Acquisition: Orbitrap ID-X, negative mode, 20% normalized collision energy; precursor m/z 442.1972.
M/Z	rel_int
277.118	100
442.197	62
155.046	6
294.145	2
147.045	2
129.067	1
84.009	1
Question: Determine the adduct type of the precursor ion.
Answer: [M-H]-
Question: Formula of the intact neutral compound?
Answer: C23H29N3O6
Question: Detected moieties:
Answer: carboxylic acid; amide; alcohol; benzene ring; pyrrolidine
Question: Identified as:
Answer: VHL Ligand 8
Question: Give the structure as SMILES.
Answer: Cc1cc(C(C(=O)N2CC(O)CC2C(=O)NC(CC(=O)O)c2ccccc2)C(C)C)on1
